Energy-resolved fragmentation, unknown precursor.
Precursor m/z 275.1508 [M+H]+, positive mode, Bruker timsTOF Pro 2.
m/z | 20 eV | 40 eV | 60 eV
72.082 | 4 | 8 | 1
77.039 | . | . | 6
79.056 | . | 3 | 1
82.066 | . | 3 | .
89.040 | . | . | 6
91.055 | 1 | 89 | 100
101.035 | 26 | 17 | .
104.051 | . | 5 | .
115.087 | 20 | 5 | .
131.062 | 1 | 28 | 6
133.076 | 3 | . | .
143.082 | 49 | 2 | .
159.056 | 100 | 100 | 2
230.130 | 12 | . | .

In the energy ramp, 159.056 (C9H7N2O+) starts as the base peak and 91.055 (C7H7+) ends as it.
Major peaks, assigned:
230.130 C13H16N3O+, 159.056 C9H7N2O+, 131.062 C8H7N2+, 115.087 C5H11N2O+, 91.055 C7H7+
Formula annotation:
C14H18N4O2
Exam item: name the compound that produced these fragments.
2-{[3-(4-methylphenyl)-1,2,4-oxadiazol-5-yl](propyl)amino}acetamide
Canonical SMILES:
CCCN(CC(N)=O)c1nc(-c2ccc(C)cc2)no1
